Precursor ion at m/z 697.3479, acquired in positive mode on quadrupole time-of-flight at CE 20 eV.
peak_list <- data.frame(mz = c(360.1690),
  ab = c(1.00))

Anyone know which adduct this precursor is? [2M+Na]+
Formula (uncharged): C20H23N3O2
Assign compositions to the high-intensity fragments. 360.1690 C20H23N3NaO2+
